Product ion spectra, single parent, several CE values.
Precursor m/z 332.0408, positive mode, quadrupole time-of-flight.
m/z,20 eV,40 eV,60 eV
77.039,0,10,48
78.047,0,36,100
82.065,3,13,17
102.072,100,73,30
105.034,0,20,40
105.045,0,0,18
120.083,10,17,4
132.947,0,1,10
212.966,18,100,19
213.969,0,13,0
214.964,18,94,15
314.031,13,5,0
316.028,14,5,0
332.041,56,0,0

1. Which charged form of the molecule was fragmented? [M+H]+
2. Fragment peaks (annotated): 314.031 C12H14BrFN3O+; 212.966 C7H6BrN2O+; 120.083 C5H11FNO+; 105.045 C6H5N2+; 102.072 C5H9FN+; 82.065 C5H8N+
3. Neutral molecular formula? C12H15BrFN3O2
4. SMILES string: O=C(c1[nH]nc(C2CC2)c1Br)N1CC(F)CC1CO
